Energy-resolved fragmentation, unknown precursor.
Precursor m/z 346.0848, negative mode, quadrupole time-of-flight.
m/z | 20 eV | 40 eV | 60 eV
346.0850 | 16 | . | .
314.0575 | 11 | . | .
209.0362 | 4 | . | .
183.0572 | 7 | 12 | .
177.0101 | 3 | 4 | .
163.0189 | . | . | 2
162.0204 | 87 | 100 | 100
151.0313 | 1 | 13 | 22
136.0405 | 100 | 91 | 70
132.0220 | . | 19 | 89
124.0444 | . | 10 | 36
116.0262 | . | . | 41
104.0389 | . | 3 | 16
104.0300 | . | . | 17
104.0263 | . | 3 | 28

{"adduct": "[M-H]-", "formula": "C16H14FN3O5", "smiles": "COC(=O)Nc1cc(NC(=O)Cc2ccc([N+](=O)[O-])cc2)ccc1F"}
